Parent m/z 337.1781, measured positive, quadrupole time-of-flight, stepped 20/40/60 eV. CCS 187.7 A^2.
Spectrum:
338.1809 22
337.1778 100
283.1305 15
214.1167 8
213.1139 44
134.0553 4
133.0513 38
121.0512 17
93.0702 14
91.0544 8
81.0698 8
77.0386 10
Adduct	[M+H]+
Formula	C18H20N6O
Groups	aniline nitrogen, nitrile, pyrrolidine, pyrimidine
Smiles	N#Cc1cncnc1N1CC2CCCC2(c2nc(CC3CC3)no2)C1
